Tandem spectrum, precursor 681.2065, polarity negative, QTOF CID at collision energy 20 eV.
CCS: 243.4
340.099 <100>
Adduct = [2M-H]-
Neutral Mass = 341.1059
Formula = C15H15N7OS
Fragments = 340.099 C15H14N7OS-
Rdbe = 12
